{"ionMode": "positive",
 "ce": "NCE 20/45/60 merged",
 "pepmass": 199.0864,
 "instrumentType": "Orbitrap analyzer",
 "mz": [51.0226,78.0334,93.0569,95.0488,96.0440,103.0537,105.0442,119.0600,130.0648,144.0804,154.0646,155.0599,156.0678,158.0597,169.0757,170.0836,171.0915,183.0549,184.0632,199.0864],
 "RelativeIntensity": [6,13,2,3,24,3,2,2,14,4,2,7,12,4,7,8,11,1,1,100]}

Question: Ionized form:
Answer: [M+H-H2O]+
Question: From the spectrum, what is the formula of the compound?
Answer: C12H12N2O2
Question: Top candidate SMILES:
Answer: c1(C)cc(C(=O)O)c(C)n1-c1ccccn1
